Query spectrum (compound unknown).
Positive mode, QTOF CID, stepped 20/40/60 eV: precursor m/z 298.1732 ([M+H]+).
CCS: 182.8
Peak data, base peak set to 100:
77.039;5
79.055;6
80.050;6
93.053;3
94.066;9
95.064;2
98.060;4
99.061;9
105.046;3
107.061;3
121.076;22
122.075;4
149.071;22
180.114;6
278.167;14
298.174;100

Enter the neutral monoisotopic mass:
297.1653
Precursor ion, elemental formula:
C15H22F2N3O+
Which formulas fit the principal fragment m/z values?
278.167 C15H21FN3O+; 149.071 C8H9N2O+; 121.076 C7H9N2+; 99.061 C6H8F+; 94.066 C6H8N+
Can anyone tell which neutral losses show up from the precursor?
FH (hydrogen fluoride) to 278.167
Give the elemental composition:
C15H21F2N3O
Predicted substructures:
amide, pyrazole
Enter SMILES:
CN(C(=O)C1CC1c1cnn(C)c1)C1CCC(F)(F)CC1
